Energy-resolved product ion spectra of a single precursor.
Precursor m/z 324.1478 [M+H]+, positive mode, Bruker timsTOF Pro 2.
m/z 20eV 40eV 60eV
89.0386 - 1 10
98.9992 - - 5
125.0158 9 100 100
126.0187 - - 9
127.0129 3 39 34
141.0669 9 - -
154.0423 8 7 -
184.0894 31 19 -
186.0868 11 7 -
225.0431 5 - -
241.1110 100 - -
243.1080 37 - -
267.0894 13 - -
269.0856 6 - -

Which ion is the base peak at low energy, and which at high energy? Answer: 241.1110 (C12H18ClN2O+) and 125.0158 (C7H6Cl+), respectively.
Which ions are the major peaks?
267.0894 C13H16ClN2O2+, 241.1110 C12H18ClN2O+, 184.0894 C10H15ClN+, 125.0158 C7H6Cl+
Which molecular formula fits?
C16H22ClN3O2
Structure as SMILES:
c1(Cl)cccc(CN(C(=O)CNC(=O)NC2CC2)C(C)C)c1
